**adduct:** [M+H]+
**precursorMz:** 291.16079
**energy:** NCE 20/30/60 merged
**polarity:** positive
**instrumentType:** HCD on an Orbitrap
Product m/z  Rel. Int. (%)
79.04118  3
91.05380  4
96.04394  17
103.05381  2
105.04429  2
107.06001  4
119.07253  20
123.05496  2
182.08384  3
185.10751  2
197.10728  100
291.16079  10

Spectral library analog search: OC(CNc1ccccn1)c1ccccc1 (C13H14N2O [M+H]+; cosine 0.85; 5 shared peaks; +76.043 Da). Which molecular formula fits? C18H18N4. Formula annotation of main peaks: 197.10728 C13H13N2+; 182.08384 C12H10N2+; 119.07253 C8H9N+; 107.06001 C6H7N2+; 91.05380 C7H7+. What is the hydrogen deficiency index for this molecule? 12. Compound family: Benzene and substituted derivatives / Benzylamines. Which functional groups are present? benzene ring; pyridine. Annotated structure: c1ccc(NCc2ccc(CNc3ccccn3)cc2)nc1.
